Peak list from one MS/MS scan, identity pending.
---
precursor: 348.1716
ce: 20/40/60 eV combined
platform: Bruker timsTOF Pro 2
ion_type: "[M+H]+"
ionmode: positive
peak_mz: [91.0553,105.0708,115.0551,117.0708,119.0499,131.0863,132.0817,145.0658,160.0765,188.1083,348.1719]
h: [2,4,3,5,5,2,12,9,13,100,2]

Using [M+H]+, the arithmetic 348.1716 - 1.0073 gives 347.1643 Da for M.
51 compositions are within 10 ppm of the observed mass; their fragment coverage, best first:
C18H22FN3O3 -0.6 ppm, 100%
C19H26NO3P -2.0 ppm, 100%
C21H21N3O2 +2.7 ppm, 100%
Rather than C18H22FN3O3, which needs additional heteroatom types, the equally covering C21H21N3O2 is selected (+2.7 ppm, RDBE 13).
Interpreting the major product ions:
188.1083 C12H14NO+, loss of C9H8N2O
160.0765 C10H10NO+, loss of C11H12N2O
145.0658 C10H9O+, loss of C11H13N3O
132.0817 C9H10N+, loss of C12H12N2O2
119.0499 C8H7O+, loss of C13H15N3O
117.0708 C9H9+, loss of C12H13N3O2
105.0708 C8H9+, loss of C13H13N3O2
Which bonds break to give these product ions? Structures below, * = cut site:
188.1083 *CN1CCC2(C1)OCc1ccccc12
119.0499 *C1(*)OCc2ccccc21
Answer: 1'-{[3-(4-methylphenyl)-1,2,4-oxadiazol-5-yl]methyl}-3H-spiro[2-benzofuran-1,3'-pyrrolidine]; C21H21N3O2; Cc1ccc(-c2noc(CN3CCC4(C3)OCc3ccccc34)n2)cc1
